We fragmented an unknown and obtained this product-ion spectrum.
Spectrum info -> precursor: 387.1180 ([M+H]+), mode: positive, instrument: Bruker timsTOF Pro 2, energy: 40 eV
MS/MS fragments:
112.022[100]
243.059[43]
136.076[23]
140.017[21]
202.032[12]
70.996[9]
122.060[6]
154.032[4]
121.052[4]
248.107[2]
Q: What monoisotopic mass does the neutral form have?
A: 386.1100
Q: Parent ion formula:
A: C20H20FN2O3S+
Q: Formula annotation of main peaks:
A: 243.059 C13H11N2OS+, 140.017 C6H6NOS+, 136.076 C8H10NO+, 122.060 C7H8NO+, 112.022 C5H6NS+
Q: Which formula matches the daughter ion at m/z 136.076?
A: C8H10NO+
Q: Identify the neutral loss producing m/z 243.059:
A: C7H9FO2
Q: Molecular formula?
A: C20H19FN2O3S
Q: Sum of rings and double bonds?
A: 12
Q: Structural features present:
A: amide; methoxy; benzene ring; thiazole; aryl fluoride
Q: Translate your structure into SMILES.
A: c1ccc(OCc2ccc(OC)c(NC(=O)Cc3csc(C)n3)c2)cc1F
